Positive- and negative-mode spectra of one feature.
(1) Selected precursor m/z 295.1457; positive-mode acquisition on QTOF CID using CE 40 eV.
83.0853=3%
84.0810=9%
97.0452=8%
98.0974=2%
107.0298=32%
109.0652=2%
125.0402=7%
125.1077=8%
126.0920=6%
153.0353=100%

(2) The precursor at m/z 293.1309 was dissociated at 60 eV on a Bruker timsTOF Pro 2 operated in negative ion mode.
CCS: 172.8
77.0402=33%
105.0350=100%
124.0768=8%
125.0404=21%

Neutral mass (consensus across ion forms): 294.1384 from 295.1457 as [M+H]+, 294.1382 from 293.1309 as [M-H]-
FORMULA: C15H19FN2O3
FRAGMENTS: from the [M+H]+ precursor, 153.0353 C8H6FO2+; 125.1077 C7H13N2+; 107.0298 C7H4F+; 97.0452 C6H6F+; 84.0810 C5H10N+
SMILES: OCc1ccc(C(=O)NC2CCC(=O)NC2(C)C)cc1F
